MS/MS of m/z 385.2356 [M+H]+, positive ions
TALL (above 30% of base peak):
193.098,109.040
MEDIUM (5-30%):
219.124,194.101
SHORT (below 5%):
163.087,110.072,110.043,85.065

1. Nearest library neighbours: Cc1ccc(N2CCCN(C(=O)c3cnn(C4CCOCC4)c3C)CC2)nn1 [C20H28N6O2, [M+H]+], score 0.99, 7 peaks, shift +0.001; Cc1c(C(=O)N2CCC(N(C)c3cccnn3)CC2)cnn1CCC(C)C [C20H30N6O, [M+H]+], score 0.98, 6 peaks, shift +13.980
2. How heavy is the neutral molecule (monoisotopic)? 384.2274
3. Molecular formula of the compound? C20H28N6O2
4. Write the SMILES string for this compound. Cc1c(C(=O)N2CCC(N(C)c3cccnn3)CC2)cnn1C1CCOCC1
5. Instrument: Bruker timsTOF Pro 2
6. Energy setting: 40 eV
7. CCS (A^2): 201.8
